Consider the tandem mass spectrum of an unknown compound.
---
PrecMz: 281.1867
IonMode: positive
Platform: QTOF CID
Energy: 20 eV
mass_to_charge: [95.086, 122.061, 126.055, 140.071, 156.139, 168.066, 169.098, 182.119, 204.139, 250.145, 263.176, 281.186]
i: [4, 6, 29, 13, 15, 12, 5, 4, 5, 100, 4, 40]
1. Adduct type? [M+H]+
2. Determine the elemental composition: C15H24N2O3
3. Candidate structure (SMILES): CNC(=O)C1(C(=O)N2CCOCC(C3CCC3)C2)CC1
